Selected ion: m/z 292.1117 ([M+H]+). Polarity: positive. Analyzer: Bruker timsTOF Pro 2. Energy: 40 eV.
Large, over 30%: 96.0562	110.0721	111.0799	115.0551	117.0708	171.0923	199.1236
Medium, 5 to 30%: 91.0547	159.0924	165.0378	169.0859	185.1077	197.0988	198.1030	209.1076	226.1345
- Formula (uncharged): C14H17N3O2S
- Suggested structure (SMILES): CCc1cc(NS(=O)(=O)c2ccc3c(c2)CCC3)[nH]n1
